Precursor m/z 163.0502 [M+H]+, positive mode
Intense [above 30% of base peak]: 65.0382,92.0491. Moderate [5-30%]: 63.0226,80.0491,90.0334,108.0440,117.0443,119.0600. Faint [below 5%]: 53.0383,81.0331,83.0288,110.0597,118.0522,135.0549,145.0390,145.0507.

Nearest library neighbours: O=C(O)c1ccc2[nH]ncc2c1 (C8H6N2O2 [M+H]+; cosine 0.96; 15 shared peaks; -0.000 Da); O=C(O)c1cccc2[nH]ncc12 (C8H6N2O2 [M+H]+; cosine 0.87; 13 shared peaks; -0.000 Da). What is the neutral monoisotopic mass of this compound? 162.0429. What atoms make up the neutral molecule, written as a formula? C8H6N2O2. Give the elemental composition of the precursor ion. C8H7N2O2+. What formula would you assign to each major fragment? 135.0549 C7H7N2O+, 119.0600 C7H7N2+, 117.0443 C7H5N2+. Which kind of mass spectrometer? Orbitrap ID-X. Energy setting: 60% (normalized).
